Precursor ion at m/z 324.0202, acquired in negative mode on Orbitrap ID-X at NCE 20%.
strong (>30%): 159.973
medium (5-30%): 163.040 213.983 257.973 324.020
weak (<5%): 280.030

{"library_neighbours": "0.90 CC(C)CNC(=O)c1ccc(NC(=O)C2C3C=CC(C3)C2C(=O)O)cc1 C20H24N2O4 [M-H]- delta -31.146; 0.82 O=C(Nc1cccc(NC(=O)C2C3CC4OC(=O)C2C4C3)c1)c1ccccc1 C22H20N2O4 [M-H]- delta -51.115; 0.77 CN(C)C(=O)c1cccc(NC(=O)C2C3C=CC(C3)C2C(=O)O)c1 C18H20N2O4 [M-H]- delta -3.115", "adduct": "[M-H]-", "neutral_mass": "325.0272", "formula": "C15H13Cl2NO3", "smiles": "O=C(O)C1C2C=CC(C2)C1C(=O)Nc1ccc(Cl)c(Cl)c1"}
